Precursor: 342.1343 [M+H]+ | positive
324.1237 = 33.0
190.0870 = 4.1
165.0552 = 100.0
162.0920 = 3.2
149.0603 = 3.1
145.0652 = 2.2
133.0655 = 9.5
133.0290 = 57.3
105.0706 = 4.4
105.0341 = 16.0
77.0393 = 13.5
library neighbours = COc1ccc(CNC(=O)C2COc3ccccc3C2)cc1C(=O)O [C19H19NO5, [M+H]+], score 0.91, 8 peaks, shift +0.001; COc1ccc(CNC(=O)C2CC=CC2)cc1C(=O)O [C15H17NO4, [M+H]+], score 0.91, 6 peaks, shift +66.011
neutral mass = 341.1263
formula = C19H19NO5
fragments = 324.1237 C19H18NO4+, 165.0552 C9H9O3+, 133.0290 C8H5O2+
neutral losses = H2O (water) to 324.1237
diagnostic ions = 105.0341 = benzoyl; 77.0393 = phenyl
rdbe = 11
smiles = COc1ccc(CNC(=O)C2CCOc3ccccc32)cc1C(=O)O
instrument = Bruker timsTOF Pro 2
collision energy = 20/40/60 eV combined
ccs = 180.9
